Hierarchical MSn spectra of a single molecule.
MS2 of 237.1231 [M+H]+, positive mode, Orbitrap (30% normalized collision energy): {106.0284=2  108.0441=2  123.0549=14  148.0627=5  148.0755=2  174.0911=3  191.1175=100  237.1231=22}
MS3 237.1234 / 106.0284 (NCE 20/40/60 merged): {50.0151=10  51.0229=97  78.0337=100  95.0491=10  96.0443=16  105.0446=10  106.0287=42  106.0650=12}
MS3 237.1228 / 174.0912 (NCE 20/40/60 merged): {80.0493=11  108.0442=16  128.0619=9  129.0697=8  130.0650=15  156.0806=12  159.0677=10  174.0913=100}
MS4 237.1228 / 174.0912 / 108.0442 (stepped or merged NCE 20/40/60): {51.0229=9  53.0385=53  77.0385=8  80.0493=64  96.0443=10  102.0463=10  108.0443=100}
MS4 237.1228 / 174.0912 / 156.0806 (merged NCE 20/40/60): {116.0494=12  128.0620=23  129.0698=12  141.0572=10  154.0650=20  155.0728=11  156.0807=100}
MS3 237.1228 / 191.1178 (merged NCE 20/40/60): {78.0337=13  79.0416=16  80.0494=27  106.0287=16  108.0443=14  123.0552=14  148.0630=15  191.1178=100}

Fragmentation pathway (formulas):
C12H17N2O3+, minus C6H13NO2 gives C6H4NO+
C12H17N2O3+, minus CH5NO2 gives C11H12NO+, minus C5H6 gives C6H6NO+
C12H17N2O3+, minus CH5NO2 gives C11H12NO+, minus H2O gives C11H10N+
C12H17N2O3+, minus CH2O2 gives C11H15N2O+
FORMULA	C12H16N2O3
SMILES	CC(C)C(C)(NC(=O)c1cccnc1)C(=O)O
